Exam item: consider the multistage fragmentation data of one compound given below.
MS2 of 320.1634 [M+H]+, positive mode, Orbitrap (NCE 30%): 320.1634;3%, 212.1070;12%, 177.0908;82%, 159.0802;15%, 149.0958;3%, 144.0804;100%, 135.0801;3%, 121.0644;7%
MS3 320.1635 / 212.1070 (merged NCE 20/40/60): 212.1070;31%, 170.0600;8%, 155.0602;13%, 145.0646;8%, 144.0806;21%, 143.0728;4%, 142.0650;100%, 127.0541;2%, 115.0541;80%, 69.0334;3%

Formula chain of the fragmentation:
C21H22NO2+, minus C7H8O gives C14H14NO+
Provide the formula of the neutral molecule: C21H21NO2. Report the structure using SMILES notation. COc1ccc(CCCC(=O)Nc2ccc3ccccc3c2)cc1. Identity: 4-(4-methoxyphenyl)-N-(naphthalen-2-yl)butanamide.
